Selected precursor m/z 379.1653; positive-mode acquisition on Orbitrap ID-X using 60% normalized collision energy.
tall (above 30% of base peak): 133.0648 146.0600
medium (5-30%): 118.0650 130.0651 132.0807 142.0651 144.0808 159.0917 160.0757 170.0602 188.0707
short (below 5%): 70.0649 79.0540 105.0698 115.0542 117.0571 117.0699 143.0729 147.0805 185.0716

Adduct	[M+H]+
Neutral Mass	378.1580
Precursor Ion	C22H23N2O4+
Fragments	188.0707 C11H10NO2+; 159.0917 C10H11N2+; 146.0600 C9H8NO+; 133.0648 C9H9O+; 118.0650 C8H8N+
Diagnostic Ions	159.0917 = tryptophan immonium, 130.0651 = indolylmethyl (quinolinium)
Formula	C22H22N2O4
Rdbe	13
Class	Organic acids and derivatives / Carboxylic acids and derivatives
Groups	carboxylic acid; amide; benzene ring; indole
Smiles	O=C(CCc1ccc2c(c1)CCO2)NC(Cc1c[nH]c2ccccc12)C(=O)O
